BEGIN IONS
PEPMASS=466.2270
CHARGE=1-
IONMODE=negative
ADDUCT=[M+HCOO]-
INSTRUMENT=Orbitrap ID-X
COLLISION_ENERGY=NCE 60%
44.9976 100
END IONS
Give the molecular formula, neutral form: C23H35NO4S
Substructures: amide; sulfone; methoxy; benzene ring
Tentative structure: CCCCC1CCC(C(=O)N(Cc2ccc(OC)cc2)C2CCS(=O)(=O)C2)CC1
